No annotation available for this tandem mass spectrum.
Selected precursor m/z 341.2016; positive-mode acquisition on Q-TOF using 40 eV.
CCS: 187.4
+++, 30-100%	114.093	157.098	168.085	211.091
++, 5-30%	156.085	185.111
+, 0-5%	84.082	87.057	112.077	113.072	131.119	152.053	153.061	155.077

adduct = [M+H]+
neutral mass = 340.1933
precursor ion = C16H29N4O2S+
fragments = 211.091 C10H15N2OS+, 185.111 C9H17N2S+, 168.085 C9H14NS+, 157.098 C7H13N2O2+, 156.085 C8H14NS+, 153.061 C8H11NS+, 114.093 C6H12NO+, 113.072 C5H9N2O+
formula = C16H28N4O2S
rdbe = 5
groups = tertiary amine, urea, morpholine, thiazole
smiles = CC(C)(C)c1csc(CCNC(=O)NCCN2CCOCC2)n1
